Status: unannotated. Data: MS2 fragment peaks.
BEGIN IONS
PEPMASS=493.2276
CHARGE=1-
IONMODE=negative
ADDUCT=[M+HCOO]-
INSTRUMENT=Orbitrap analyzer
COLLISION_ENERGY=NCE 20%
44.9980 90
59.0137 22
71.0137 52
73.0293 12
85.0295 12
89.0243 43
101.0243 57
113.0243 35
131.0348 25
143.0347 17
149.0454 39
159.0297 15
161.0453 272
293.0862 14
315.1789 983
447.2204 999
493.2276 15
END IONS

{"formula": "C21H36O10", "name": "(R)-Linalyl beta-vicianoside", "smiles": "C1(OC(C)(C=C)CCC=C(C)C)OC(COC2OCC(O)C(O)C2O)C(O)C(O)C1O"}
